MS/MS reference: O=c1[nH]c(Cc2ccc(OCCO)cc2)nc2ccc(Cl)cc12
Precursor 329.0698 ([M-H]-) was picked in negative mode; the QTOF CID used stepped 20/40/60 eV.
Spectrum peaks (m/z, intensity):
148.9912 2
149.9990 19
177.9940 11
247.0514 7
248.0588 26
283.0283 2
284.0360 36
329.0697 100
